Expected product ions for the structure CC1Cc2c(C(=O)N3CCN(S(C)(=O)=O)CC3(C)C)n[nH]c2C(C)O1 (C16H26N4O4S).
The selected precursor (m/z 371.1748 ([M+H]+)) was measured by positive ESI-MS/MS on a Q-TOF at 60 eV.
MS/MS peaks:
strong (>30%): 179.082 135.056 84.081 82.065
medium (5-30%): 178.098 163.051 134.072 108.068 107.061 96.081 80.049 67.018
Ion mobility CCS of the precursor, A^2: 187.3
